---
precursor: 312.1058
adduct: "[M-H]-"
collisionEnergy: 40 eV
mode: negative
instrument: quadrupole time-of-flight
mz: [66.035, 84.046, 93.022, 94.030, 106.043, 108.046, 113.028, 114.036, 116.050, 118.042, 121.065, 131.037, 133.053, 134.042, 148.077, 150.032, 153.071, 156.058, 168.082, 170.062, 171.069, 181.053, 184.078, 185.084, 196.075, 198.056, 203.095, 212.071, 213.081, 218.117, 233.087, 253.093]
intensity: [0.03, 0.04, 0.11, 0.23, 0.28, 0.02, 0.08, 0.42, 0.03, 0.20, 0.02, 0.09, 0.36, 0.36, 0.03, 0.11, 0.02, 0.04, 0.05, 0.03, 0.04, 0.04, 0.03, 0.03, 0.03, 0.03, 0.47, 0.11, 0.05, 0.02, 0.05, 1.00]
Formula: C15H17F2NO4
Smiles: COc1cc(C(=O)O)ccc1CCNC(=O)C1(C)CC1(F)F
Name: 4-{2-[(2,2-difluoro-1-methylcyclopropyl)formamido]ethyl}-3-methoxybenzoic acid
